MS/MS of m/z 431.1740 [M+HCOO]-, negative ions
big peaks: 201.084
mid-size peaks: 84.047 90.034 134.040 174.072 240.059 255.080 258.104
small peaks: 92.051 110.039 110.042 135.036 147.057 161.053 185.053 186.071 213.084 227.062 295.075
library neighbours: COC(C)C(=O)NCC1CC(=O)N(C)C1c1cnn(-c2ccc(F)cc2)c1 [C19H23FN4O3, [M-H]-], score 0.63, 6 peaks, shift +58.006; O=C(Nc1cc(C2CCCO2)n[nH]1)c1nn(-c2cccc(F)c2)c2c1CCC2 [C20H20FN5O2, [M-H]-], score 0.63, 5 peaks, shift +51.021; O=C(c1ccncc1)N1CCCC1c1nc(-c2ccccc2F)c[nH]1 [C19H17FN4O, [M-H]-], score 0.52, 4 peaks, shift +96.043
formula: C20H23FN4O3
fragments: 240.059 C13H7FN3O-, 201.084 C12H10FN2-, 186.071 C12H9FN-, 90.034 C6H4N-, 84.047 C4H6NO-
smiles: CN1C(=O)CC(CNC(=O)C2CCCO2)C1c1cnn(-c2ccc(F)cc2)c1
instrument: Bruker timsTOF Pro 2
collision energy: 60 eV
ccs: 199.5
